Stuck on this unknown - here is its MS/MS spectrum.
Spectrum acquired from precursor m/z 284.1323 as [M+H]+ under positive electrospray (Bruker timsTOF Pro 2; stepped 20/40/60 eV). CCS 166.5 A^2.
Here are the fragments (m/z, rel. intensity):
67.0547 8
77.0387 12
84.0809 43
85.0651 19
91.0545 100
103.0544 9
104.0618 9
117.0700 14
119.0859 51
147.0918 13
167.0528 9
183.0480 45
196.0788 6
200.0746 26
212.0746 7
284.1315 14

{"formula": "C14H21NO3S", "smiles": "CC(C)c1ccc(S(=O)(=O)NCC2CCCO2)cc1"}
